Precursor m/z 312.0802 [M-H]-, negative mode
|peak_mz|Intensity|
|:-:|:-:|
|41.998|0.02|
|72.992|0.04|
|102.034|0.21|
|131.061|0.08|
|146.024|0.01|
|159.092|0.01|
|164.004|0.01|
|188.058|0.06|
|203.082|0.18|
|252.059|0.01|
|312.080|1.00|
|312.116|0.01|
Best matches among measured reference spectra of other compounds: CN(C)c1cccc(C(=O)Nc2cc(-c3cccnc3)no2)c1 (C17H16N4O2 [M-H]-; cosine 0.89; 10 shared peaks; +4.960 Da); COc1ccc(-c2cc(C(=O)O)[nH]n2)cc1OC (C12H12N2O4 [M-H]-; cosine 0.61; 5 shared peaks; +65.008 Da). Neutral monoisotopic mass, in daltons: 313.0885. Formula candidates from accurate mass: C8H16F5N3O2S (-2.8 ppm), C16H15N3O2S (-3.3 ppm), C16H12FN3O3 (+3.9 ppm), C14H14F3N3S (+4.5 ppm); 26 CHNOPSFCl formulas within 5 ppm. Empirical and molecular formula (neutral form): C16H15N3O2S. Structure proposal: CN(C)c1ccc(C(=O)Nc2cc(-c3cccs3)no2)cc1. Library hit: 4-(DIMETHYLAMINO)-N-[3-(THIOPHEN-2-YL)-1,2-OXAZOL-5-YL]BENZAMIDE. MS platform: Orbitrap ID-X. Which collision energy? stepped or merged NCE 20/45/60.
